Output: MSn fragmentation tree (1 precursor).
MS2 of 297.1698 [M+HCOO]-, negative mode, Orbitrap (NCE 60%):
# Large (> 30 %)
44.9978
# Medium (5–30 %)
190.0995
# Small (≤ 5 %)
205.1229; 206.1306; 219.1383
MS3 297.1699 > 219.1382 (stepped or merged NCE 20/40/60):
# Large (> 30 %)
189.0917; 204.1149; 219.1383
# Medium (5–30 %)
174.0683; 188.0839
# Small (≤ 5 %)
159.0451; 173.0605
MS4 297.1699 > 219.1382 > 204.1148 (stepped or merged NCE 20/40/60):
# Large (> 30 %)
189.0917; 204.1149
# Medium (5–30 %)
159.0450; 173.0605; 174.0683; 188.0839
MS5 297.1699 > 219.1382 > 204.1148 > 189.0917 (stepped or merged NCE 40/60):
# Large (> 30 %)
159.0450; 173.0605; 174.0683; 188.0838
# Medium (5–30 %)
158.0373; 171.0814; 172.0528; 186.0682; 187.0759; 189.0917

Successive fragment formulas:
C16H25O5- -(C2H6O3)-> C14H19O2- -(CH3)-> C13H16O2- -(CH3)-> C12H13O2-
1. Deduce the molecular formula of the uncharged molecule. C15H24O3
2. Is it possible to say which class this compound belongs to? Carbonyl compounds
3. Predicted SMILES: C1(C)=CC(=O)C2C(C)(C)CCCC2(C)C1(O)CO
4. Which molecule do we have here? 9alpha,11-Dihydroxydrim-7-en-6-one
5. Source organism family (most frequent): Trichocomaceae
